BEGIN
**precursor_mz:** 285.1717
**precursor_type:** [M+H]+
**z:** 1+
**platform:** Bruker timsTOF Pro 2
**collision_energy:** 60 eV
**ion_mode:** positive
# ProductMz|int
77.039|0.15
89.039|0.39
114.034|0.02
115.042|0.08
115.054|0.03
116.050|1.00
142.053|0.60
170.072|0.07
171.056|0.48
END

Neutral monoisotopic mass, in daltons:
284.1637
Which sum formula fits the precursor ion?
C16H21N4O+
Write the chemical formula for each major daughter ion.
171.056 C10H7N2O+; 170.072 C10H8N3+; 142.053 C9H6N2+; 77.039 C6H5+
Identify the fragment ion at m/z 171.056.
C10H7N2O+
Precursor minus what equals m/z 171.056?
C6H14N2
Which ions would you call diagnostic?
77.039 = phenyl
Which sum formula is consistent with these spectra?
C16H20N4O
How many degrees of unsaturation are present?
9
Which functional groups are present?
amide, tertiary amine, benzene ring, piperazine, pyrazole
Molecular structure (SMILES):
CC1CN(C)CCN1C(=O)c1ccn(-c2ccccc2)n1
